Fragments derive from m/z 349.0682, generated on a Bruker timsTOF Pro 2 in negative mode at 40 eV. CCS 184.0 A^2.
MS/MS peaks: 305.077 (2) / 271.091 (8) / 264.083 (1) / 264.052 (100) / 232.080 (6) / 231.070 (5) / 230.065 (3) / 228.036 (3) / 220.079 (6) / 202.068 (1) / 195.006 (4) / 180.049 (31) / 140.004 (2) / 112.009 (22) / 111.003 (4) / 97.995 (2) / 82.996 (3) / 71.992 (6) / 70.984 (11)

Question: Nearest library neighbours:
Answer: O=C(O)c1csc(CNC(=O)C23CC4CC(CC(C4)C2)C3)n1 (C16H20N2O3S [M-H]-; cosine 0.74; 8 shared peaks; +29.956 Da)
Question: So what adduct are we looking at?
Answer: [M-H]-
Question: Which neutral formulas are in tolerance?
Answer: C16H18N2O3S2 (-1.2 ppm), C13H16F2N2O5S (+1.9 ppm), C11H18F4N2O2S2 (+2.6 ppm), C19H14N2O3S (+8.5 ppm); 126 CHNOPSFCl formulas within 10 ppm
Question: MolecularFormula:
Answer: C16H18N2O3S2
Question: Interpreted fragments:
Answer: 220.079 C12H14NOS-; 180.049 C9H10NOS-; 111.003 C4H3N2S-
Question: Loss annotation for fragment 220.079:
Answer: C4H3NO2S
Question: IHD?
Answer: 9
Question: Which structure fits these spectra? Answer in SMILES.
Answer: O=C(O)c1csc(CNC(=O)C2(c3cccs3)CCCCC2)n1
